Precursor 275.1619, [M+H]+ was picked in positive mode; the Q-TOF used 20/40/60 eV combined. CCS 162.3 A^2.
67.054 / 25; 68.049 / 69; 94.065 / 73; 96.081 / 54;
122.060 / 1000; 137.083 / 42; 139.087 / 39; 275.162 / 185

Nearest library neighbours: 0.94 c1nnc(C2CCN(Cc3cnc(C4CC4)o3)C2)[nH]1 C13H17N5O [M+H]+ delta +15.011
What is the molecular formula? C13H18N6O
Resolved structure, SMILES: Cc1ccc(C(=O)NC2CNCC2n2ccnn2)n1C
